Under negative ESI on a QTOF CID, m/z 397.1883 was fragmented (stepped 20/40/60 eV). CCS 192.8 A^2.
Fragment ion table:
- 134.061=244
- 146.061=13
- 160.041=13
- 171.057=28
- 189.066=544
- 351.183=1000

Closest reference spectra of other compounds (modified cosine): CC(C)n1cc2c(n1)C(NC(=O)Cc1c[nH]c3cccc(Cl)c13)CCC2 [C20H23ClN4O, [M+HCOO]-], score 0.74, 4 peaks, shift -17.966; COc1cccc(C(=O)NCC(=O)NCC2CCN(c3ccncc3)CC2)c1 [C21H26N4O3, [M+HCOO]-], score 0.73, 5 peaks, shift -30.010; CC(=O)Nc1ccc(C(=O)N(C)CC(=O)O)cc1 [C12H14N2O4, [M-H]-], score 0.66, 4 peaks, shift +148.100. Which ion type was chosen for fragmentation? [M+HCOO]-. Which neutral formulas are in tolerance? C20H24N4O2 (+0.5 ppm), C15H25ClN8 (+2.9 ppm), C19H29ClN2O2 (-4.7 ppm), C14H29ClN4O4 (+6.7 ppm); 39 CHNOPSFCl formulas within 10 ppm. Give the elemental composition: C20H24N4O2. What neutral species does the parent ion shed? CH2O2 (formic acid from the adduct) to 351.183. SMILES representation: c1c(CCNC(=O)N2CCCC2c2cccc(C)n2)cccc1C(N)=O. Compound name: N-[2-(3-carbamoylphenyl)ethyl]-2-(6-methylpyridin-2-yl)pyrrolidine-1-carboxamide.
